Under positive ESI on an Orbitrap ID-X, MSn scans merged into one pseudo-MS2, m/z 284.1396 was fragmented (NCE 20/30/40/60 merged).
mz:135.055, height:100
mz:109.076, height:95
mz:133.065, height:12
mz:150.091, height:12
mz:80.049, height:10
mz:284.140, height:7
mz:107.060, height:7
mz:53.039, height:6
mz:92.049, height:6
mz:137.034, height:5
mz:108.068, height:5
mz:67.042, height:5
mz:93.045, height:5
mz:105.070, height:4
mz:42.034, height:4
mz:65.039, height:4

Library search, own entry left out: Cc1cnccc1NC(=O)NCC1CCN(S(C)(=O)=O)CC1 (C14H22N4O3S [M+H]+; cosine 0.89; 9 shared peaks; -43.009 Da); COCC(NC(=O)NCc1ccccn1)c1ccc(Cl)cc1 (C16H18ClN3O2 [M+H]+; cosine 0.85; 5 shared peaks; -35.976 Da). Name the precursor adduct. [M+H]+. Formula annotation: C16H17N3O2. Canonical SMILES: c1ccc2c(c1)CC(O)C2NC(=O)Nc1ccncc1C.
